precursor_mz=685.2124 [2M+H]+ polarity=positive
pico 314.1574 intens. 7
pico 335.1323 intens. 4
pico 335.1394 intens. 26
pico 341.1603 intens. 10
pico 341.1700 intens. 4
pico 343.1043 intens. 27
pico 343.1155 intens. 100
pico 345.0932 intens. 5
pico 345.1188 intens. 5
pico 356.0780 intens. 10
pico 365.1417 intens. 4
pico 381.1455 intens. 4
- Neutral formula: C18H18N2O3S
- Precursor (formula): C36H37N4O6S2+
- Instrument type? Bruker timsTOF Pro 2
- Collision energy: 20 eV
- CCS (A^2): 274.4
